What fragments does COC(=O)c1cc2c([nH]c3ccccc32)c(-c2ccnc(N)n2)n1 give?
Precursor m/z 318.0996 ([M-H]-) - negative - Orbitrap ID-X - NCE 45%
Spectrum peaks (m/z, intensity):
41.0139 2
67.0294 100
250.0603 20
291.0867 15
